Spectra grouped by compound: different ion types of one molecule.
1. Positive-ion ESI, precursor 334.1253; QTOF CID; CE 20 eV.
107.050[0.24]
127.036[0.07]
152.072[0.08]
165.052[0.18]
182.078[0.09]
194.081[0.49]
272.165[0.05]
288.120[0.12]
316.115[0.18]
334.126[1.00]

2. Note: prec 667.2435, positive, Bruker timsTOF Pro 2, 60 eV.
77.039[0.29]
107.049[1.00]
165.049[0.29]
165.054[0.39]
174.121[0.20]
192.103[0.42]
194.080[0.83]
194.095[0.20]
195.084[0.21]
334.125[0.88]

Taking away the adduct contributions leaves 333.1180 from 334.1253 as [M+H]+; 333.1181 from 667.2435 as [2M+H]+.
formula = C18H17F2NO3
fragments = from the [2M+H]+ precursor, 334.125 C18H18F2NO3+; 194.080 C10H12NO3+; 107.049 C7H7O+
smiles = O=C(COc1ccccc1)N1CC(O)CC1c1ccc(F)c(F)c1
